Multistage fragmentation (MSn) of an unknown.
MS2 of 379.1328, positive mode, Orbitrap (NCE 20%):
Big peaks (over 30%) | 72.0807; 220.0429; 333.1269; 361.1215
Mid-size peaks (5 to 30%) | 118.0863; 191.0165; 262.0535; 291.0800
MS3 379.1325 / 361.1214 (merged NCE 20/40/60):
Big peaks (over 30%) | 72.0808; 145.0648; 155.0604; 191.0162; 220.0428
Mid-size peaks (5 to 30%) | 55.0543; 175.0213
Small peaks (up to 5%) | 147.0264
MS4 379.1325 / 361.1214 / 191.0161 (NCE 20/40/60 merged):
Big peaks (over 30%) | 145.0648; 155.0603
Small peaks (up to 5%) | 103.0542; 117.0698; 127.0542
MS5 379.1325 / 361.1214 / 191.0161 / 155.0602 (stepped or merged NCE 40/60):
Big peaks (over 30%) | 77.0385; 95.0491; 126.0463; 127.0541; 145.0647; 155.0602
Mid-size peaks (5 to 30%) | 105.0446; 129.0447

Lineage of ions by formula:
C18H23N2O5S+, minus H2O gives C18H21N2O4S+, minus C8H14N2O2 gives C10H7O2S+
Question: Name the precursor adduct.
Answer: [M+H]+
Question: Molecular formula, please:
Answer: C18H22N2O5S
Question: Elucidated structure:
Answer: C(CNS(=O)(=O)c1ccc2ccccc2c1)C(=O)NCC(C)(C)C(=O)O
